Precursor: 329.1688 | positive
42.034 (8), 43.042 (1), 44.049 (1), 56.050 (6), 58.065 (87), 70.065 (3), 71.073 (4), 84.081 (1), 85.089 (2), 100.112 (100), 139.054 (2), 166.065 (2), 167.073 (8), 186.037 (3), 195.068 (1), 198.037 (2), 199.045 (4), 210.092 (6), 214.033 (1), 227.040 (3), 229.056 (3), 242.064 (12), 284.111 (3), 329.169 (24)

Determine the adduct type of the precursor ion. [M+H]+
Give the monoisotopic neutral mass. 328.1609
Possible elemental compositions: C15H27ClF2O3 (-0.5 ppm), C16H25FN2O2S (-1.7 ppm), C19H24N2OS (+1.8 ppm); 19 CHNOPSFCl formulas within 5 ppm
Anyone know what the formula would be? C19H24N2OS
Which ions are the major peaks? 242.064 C14H12NOS+; 210.092 C14H12NO+; 199.045 C12H9NS+; 167.073 C12H9N+; 100.112 C6H14N+; 58.065 C3H8N+; 56.050 C3H6N+; 42.034 C2H4N+
Based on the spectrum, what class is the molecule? Phenothiazines
Which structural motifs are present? methoxy; tertiary amine; aniline nitrogen; benzene ring
Title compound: Levomepromazine
Identify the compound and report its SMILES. COc1ccc2c(c1)N(CC(C)CN(C)C)c1ccccc1S2
Which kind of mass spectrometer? Orbitrap ID-X, MSn scans merged into one pseudo-MS2
Energy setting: stepped or merged NCE 20/30/40/60
